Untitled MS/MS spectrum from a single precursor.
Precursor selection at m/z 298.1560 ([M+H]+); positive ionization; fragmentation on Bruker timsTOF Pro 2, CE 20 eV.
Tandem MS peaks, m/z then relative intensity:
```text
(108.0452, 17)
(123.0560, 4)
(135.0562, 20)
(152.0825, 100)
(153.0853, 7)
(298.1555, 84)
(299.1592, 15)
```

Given [M+H]+, one obtains M = 298.1560 - 1.0073 = 297.1487 Da.
With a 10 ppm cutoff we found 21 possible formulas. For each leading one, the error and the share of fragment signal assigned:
C14H20FN3O3 -0.5 ppm, 87%
C17H19N3O2 +3.4 ppm, 87%
C14H23N3O2S -8.0 ppm, 87%
Result: C17H19N3O2 (+3.4 ppm, RDBE 10). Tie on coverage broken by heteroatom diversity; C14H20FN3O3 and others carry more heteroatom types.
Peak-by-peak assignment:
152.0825 C7H10N3O+, loss of C10H10O
135.0562 C7H7N2O+, loss of C10H13NO
123.0560 C6H7N2O+, loss of C11H13NO
108.0452 C6H6NO+, loss of C11H14N2O
Output: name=6-[3-(2-methylphenyl)propanoyl]-3H,4H,5H,6H,7H,8H-pyrido[4,3-d]pyrimidin-4-one; formula=C17H19N3O2; smiles=Cc1ccccc1CCC(=O)N1CCc2nc[nH]c(=O)c2C1
Heads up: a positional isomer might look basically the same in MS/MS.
